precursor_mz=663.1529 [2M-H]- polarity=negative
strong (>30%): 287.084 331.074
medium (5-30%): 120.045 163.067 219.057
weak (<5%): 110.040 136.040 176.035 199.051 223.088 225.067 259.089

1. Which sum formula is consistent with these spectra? C16H13FN2O5
2. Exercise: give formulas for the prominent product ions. 331.074 C16H12FN2O5-, 287.084 C15H12FN2O3-, 219.057 C11H8FN2O2-
3. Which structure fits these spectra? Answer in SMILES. O=C(O)c1ccc(C(=O)NC2CCN(c3ccccc3F)C2=O)o1
4. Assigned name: 5-{[1-(2-fluorophenyl)-2-oxopyrrolidin-3-yl]carbamoyl}furan-2-carboxylic acid
5. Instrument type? Bruker timsTOF Pro 2
6. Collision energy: 20/40/60 eV combined
7. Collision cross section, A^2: 248.9
